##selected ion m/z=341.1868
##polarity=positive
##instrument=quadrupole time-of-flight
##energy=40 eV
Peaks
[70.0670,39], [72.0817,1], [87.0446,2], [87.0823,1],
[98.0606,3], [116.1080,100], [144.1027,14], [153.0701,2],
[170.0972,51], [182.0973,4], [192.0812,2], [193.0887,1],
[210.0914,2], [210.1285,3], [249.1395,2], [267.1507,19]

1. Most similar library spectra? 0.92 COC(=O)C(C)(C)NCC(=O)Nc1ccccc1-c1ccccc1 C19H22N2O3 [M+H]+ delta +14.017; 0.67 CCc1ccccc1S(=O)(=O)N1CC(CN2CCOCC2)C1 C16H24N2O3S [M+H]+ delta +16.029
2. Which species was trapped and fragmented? [M+H]+
3. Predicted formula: C20H24N2O3
4. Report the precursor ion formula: C20H25N2O3+
5. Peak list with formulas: 267.1507 C17H19N2O+; 170.0972 C12H12N+; 144.1027 C7H14NO2+; 116.1080 C6H14NO+; 70.0670 C4H8N+
6. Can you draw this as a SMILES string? CCOC(=O)C(C)(C)NCC(=O)Nc1ccccc1-c1ccccc1
